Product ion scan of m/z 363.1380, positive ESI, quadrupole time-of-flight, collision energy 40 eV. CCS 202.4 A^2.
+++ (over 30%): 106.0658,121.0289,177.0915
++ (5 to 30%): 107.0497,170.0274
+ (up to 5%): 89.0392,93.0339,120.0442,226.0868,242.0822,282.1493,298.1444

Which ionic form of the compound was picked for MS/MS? [M+H]+
Determine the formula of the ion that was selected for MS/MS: C18H23N2O4S+
Calculated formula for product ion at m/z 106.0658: C7H8N+
Neutral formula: C18H22N2O4S
Moieties: amide; sulfonamide; benzene ring
Output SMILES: CC(C)COc1ccc(C(=O)NCc2ccc(S(N)(=O)=O)cc2)cc1
Name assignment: 4-(2-methylpropoxy)-N-[(4-sulfamoylphenyl)methyl]benzamide
